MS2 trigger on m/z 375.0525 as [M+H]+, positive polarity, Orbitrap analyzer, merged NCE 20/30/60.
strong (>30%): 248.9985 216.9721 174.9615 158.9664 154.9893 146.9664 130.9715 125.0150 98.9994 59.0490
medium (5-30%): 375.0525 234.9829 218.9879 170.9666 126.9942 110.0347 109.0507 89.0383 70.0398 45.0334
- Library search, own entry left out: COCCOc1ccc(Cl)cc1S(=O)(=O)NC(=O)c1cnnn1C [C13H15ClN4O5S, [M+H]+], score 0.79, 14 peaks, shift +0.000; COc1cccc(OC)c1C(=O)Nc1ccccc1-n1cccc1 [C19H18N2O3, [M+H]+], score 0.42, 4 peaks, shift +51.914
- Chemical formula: C13H15ClN4O5S
- Assign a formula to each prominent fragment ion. 248.9985 C9H10ClO4S+; 216.9721 C8H6ClO3S+; 59.0490 C3H7O+
- Product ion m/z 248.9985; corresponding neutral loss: C4H6N4O
- Diagnostic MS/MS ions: 125.0150 = chlorobenzyl
- Please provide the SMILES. c1ncnn1CC(=O)NS(=O)(=O)c1cc(Cl)ccc1OCCOC
